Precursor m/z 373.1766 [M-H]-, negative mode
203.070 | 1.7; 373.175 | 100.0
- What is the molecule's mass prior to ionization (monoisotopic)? 374.1842
- Candidate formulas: C20H26N2O5 (-0.8 ppm), C17H30ClF3O3 (+0.9 ppm), C17H27FN2O6 (-3.8 ppm), C11H25F3N8OS (+3.9 ppm); 34 CHNOPSFCl formulas within 5 ppm
- Which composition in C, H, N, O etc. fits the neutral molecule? C20H26N2O5
- Tentative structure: Cc1c(CC(=O)NCCCN2CCOCC2)c(=O)oc2c(C)c(O)ccc12
- Proposed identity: 2-(7-hydroxy-4,8-dimethyl-2-oxo-2H-chromen-3-yl)-N-[3-(4-morpholinyl)propyl]acetamide
- Instrument: Orbitrap ID-X
- CE: NCE 20
